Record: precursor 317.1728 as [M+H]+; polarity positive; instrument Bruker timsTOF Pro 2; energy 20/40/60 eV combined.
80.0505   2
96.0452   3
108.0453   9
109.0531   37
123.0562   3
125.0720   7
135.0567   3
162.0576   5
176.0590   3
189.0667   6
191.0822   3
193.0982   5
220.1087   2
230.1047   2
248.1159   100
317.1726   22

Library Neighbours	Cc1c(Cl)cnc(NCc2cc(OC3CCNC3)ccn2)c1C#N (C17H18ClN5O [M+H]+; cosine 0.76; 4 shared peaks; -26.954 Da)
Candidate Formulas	C15H20N6O2 (+2.4 ppm), C12H26F2N2O3S (+7.3 ppm), C10H18F2N10 (-9.1 ppm); 33 CHNOPSFCl formulas within 10 ppm
Formula	C15H20N6O2
Precursor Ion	C15H21N6O2+
Fragments	248.1159 C11H14N5O2+, 109.0531 C4H5N4+, 108.0453 C6H6NO+
Name	1,5-dimethyl-N-{[4-(pyrrolidin-3-yloxy)pyridin-2-yl]methyl}-1H-1,2,3-triazole-4-carboxamide
Smiles	Cc1c(C(=O)NCc2cc(OC3CCNC3)ccn2)nnn1C
